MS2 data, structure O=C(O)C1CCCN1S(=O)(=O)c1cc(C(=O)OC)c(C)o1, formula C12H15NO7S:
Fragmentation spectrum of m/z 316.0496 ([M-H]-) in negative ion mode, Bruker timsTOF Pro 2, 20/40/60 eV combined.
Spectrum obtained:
LARGE, 30-100% | 139.040 203.002
MEDIUM, 5-30% | 114.056 316.046
